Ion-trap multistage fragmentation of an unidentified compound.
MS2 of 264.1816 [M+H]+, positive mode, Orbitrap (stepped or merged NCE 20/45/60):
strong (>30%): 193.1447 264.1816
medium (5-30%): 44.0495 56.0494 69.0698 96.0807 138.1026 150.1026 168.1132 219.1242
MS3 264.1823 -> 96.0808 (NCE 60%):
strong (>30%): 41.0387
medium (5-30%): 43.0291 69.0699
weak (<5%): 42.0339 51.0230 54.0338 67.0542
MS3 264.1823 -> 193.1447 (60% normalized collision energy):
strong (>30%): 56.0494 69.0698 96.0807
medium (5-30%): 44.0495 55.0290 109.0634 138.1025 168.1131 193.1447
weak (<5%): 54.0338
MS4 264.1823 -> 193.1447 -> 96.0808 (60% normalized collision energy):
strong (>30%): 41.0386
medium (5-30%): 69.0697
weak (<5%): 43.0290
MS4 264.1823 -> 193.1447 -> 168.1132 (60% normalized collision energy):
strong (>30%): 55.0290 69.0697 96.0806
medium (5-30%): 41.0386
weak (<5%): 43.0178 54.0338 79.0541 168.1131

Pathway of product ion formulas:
C13H22N5O+ -(C3H5NO)-> C10H17N4+
1. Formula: C13H21N5O
2. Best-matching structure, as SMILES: C1c2nnc(C3CCCC3)n2CCN1C(=O)NCC
